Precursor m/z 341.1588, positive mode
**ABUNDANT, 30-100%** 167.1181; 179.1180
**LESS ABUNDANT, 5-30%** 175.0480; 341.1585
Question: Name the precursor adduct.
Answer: [M+H]+
Question: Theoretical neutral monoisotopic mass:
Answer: 340.1511
Question: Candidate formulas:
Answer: C16H19F3N4O (+1.3 ppm), C14H25FO8 (-5.4 ppm), C16H25ClN4S (+7.9 ppm), C14H27ClFN2O2P (+9.6 ppm); 53 CHNOPSFCl formulas within 10 ppm
Question: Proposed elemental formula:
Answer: C16H19F3N4O
Question: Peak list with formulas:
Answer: 179.1180 C10H15N2O+, 175.0480 C7H6F3N2+, 167.1181 C9H15N2O+
Question: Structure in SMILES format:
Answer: CCn1cc(C2OCCC2CNc2ncccc2C(F)(F)F)cn1
Question: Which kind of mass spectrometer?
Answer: Bruker timsTOF Pro 2
Question: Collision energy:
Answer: 20 eV
Question: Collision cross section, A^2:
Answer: 174.4
